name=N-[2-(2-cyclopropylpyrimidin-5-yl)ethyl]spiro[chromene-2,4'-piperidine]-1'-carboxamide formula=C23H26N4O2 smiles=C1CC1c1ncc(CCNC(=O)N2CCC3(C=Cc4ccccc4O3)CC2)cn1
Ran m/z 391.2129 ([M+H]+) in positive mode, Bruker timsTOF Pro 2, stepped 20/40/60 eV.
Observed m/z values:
96.081 3 C6H10N+
107.050 13 C7H7O+
119.060 3 C7H7N2+
134.084 30 C8H10N2+
144.058 3 C8H6N3+
145.066 6 C10H9O+
147.092 27 C9H11N2+
157.065 5 C11H9O+
158.072 4 C9H8N3+
173.097 10 C12H13O+
185.097 38 C13H13O+
190.098 77 C10H12N3O+
192.111 4
202.123 9 C13H16NO+
219.124 4 C11H15N4O+
391.214 100 C23H27N4O2+
